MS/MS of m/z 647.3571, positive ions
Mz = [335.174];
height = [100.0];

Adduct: [2M+Na]+
Formula: C19H24N2O2
Precursor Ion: C38H48N4NaO4+
Instrument: Bruker timsTOF Pro 2
Collision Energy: 40 eV
Ccs: 259.6
